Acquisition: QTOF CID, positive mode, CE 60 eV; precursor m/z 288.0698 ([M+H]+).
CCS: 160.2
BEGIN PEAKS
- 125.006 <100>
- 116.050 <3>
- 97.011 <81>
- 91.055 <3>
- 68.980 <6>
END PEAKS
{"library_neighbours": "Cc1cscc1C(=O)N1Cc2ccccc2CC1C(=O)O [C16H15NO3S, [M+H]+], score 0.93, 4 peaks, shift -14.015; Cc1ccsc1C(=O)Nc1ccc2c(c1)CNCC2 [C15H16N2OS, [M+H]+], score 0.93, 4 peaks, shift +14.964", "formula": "C15H13NO3S", "smiles": "Cc1cscc1C(=O)N1CC(C(=O)O)c2ccccc21", "name": "1-(4-methylthiophene-3-carbonyl)-2,3-dihydro-1H-indole-3-carboxylic acid"}
